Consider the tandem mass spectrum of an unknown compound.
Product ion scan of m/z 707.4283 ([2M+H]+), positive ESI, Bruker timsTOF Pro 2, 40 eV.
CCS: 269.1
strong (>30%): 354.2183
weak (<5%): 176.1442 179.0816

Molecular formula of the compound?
C21H27N3O2
Structure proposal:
COc1cnccc1C(C)NC(=O)N1CCCC1c1c(C)cccc1C
